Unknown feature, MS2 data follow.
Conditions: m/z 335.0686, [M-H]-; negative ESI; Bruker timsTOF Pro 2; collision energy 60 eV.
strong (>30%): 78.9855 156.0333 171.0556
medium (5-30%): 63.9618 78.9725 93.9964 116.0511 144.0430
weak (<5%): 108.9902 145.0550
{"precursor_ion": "C13H14F3N2O3S-", "formula": "C13H15F3N2O3S", "rdbe": "6", "smiles": "CS(=O)(=O)N1CCc2c(cccc2NC(=O)CC(F)(F)F)C1"}
